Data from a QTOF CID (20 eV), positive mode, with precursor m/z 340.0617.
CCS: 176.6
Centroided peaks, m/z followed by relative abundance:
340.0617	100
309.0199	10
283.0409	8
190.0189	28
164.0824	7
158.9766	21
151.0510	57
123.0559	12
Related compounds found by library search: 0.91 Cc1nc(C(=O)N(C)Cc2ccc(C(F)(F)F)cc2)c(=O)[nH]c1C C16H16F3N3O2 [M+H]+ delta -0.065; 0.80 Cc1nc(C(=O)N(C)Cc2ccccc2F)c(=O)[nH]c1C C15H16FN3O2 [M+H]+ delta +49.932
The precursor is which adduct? [M+H]+
Elemental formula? C15H15Cl2N3O2
Which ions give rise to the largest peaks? 309.0199 C14H11Cl2N2O2+; 190.0189 C8H10Cl2N+; 158.9766 C7H5Cl2+; 151.0510 C7H7N2O2+; 123.0559 C6H7N2O+
Structure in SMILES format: Cc1nc(C(=O)N(C)Cc2cc(Cl)cc(Cl)c2)c(=O)[nH]c1C
Proposed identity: N-[(3,5-dichlorophenyl)methyl]-N,5,6-trimethyl-3-oxo-3,4-dihydropyrazine-2-carboxamide
